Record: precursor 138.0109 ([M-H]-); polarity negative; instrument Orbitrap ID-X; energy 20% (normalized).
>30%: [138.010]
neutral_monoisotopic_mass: 139.0182. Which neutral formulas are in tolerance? C5H2FN3O (-0.1 ppm). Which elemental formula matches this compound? C5H2FN3O. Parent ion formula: C5HFN3O-.
